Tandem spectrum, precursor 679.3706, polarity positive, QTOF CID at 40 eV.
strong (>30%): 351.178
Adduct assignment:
[2M+Na]+
Exact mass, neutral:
328.1899
Best-fit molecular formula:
C18H24N4O2
Give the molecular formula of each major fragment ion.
351.178 C18H24N4NaO2+
